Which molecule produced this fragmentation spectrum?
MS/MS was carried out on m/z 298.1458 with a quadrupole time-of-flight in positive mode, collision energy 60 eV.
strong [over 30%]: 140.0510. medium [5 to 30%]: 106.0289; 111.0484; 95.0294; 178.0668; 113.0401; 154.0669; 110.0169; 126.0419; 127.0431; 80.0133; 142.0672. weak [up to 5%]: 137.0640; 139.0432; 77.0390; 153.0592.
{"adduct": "[M+H]+", "formula": "C15H20FNO4", "smiles": "COc1ccc(N(C(=O)CCC(=O)OC)C(C)C)cc1F"}
